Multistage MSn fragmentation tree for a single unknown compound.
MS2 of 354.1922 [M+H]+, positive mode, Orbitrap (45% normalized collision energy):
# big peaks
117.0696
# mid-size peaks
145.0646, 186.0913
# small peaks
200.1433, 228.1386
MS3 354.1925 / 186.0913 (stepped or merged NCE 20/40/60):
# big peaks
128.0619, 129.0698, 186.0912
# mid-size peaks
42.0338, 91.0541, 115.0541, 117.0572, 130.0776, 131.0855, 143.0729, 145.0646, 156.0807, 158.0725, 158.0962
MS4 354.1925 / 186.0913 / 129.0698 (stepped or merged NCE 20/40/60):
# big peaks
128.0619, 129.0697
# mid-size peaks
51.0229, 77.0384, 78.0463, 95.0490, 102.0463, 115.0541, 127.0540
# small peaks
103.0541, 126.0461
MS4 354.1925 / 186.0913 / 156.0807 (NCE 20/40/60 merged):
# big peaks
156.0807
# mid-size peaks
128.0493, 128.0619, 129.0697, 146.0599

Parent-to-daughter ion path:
C19H24N5O2+, minus C7H12N4O gives C12H12NO+, minus C2H3NO gives C10H9+
C19H24N5O2+, minus C7H12N4O gives C12H12NO+, minus CH2O gives C11H10N+
1. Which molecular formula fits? C19H23N5O2
2. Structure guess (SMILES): c1(C(N)=O)ncn(C2CCN(C(=O)C3(c4ccccc4)CC3)CC2)c1N
3. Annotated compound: 5-amino-1-[1-(1-phenylcyclopropanecarbonyl)piperidin-4-yl]-1H-imidazole-4-carboxamide
